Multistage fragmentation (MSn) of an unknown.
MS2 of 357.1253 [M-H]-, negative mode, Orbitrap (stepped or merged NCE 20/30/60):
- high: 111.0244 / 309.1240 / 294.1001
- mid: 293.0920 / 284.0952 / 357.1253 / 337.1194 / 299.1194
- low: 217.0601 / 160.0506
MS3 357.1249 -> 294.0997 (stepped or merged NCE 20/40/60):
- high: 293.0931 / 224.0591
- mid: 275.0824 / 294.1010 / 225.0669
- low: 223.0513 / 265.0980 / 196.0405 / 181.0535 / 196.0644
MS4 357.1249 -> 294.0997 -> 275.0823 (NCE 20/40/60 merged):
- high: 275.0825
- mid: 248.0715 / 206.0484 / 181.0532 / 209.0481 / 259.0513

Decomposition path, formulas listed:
C19H18FN2O4- -(C2H4FO)-> C17H14N2O3- -(H3O)-> C17H11N2O2-
- Give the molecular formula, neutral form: C19H19FN2O4
- 2D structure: COc1ccc(NC(=O)COc2ccccc2F)cc1N1CCCC1=O
